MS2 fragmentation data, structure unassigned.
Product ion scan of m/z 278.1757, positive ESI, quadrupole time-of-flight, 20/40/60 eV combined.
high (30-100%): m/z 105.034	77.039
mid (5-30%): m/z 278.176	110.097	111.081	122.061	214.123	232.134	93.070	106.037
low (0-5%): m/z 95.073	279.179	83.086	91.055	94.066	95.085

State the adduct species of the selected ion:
[M+H]+
Formula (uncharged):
C16H23NO3
Annotated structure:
CCOC1CC(CO)(NC(=O)c2ccccc2)C1(C)C
